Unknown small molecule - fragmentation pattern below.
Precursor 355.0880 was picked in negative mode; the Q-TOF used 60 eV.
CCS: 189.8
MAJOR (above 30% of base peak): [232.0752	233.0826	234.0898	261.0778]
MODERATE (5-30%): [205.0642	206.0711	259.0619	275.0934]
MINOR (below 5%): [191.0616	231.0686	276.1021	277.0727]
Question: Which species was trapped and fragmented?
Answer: [M-H]-
Question: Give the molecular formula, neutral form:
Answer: C17H16N4O3S
Question: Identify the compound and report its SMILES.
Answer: CC(=O)Nc1ccc(Nc2ncnc3ccc(S(C)(=O)=O)cc23)cc1
